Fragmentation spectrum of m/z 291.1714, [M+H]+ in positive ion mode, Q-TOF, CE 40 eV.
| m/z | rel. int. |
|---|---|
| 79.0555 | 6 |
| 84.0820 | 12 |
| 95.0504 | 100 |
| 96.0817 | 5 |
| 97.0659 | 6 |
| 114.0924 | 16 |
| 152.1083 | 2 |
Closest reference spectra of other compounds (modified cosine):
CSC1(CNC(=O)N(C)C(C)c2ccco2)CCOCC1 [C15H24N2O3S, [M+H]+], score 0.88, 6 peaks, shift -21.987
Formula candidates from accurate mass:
C13H23FN2O4 (-0.2 ppm), C16H22N2O3 (+3.7 ppm), C14H24F2N2S (+4.5 ppm); 16 CHNOPSFCl formulas within 10 ppm
MolecularFormula:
C16H22N2O3
Major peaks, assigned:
114.0924 C6H12NO+; 95.0504 C6H7O+; 84.0820 C5H10N+
Putative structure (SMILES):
CC(c1ccco1)N(C(=O)NC1CC2CCC1O2)C1CC1
